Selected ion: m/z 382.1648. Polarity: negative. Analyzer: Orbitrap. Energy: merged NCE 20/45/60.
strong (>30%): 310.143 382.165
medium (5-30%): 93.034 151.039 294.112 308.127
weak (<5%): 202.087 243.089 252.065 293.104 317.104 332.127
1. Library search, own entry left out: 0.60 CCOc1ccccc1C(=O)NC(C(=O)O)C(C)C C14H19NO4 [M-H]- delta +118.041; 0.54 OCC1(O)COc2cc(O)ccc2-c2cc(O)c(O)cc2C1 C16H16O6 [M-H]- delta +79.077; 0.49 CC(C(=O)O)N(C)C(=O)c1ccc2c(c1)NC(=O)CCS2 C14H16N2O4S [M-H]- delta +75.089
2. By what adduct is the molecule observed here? [M-H]-
3. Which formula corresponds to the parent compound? C22H25NO5
4. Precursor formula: C22H24NO5-
5. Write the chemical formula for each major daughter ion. 310.143 C19H20NO3-, 308.127 C19H18NO3-, 294.112 C18H16NO3-, 293.104 C18H15NO3-, 93.034 C6H5O-
6. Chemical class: Phenylquinolines
7. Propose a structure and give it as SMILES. N1C(=O)C(OC)C(O)(c2ccc(OC)cc2)c2c1ccc(CC=C(C)C)c2O
8. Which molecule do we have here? peniprequinolone
